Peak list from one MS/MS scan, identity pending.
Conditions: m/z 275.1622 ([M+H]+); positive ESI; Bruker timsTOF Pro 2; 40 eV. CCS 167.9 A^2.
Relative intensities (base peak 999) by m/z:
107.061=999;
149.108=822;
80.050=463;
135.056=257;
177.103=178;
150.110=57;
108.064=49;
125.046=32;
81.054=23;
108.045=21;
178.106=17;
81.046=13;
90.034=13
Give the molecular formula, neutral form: C13H18N6O. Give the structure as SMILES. CCCn1ncc(C(=O)Nc2nncn2C)c1C1CC1.
